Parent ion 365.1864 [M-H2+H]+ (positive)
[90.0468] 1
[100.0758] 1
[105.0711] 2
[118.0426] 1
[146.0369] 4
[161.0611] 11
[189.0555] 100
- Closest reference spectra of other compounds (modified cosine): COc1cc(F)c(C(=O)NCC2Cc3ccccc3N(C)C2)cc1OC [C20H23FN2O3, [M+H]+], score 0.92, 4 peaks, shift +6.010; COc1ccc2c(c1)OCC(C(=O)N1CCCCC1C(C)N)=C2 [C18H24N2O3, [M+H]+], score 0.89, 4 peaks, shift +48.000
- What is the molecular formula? C22H26N2O3
- Identify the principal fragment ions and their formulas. 189.0555 C11H9O3+; 161.0611 C10H9O2+; 146.0369 C9H6O2+
- Key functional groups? amide, methoxy, aniline nitrogen, benzene ring, piperidine
- Report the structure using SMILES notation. COc1ccc2c(c1)CC(C(=O)N1CCCC(Nc3ccccc3)C1)CO2
- Instrument: Bruker timsTOF Pro 2
- CE: 40 eV
- Collision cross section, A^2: 193.8
